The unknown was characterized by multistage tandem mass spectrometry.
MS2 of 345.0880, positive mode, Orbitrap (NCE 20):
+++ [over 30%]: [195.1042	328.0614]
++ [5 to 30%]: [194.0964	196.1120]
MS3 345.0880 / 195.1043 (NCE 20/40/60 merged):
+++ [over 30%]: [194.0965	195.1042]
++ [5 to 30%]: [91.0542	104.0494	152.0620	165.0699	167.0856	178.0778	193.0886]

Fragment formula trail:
C15H16F3N2O2S+, minus CH3F3NO2S gives C14H13N+
- So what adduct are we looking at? [M+H]+
- Give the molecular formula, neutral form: C15H15F3N2O2S
- Identify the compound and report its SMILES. C(F)(F)(F)S(=O)(=O)NC(c1ccccc1)C(N)c1ccccc1
